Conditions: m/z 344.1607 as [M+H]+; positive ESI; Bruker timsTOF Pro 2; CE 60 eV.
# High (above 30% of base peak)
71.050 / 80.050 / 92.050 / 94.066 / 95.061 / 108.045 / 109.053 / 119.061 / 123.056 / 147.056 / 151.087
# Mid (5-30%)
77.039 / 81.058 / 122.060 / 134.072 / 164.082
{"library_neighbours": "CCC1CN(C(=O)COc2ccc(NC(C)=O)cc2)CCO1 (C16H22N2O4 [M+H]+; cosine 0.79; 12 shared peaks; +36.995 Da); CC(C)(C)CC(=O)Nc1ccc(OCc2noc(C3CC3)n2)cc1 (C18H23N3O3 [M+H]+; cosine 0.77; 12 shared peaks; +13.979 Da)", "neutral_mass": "343.1532", "formula": "C18H21N3O4", "smiles": "O=C(CC1CCCO1)Nc1ccc(OCc2noc(C3CC3)n2)cc1", "name": "N-{4-[(5-cyclopropyl-1,2,4-oxadiazol-3-yl)methoxy]phenyl}-2-(oxolan-2-yl)acetamide"}
